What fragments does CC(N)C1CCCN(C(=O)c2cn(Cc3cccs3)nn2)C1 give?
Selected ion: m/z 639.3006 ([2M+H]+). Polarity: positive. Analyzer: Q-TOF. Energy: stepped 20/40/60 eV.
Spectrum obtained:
<peaks>
* 97.0111, Intensität 14 <C5H5S+>
* 180.1138, Intensität 3
* 320.1553, Intensität 100 <C15H22N5OS+>
</peaks>
Collision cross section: 243.3
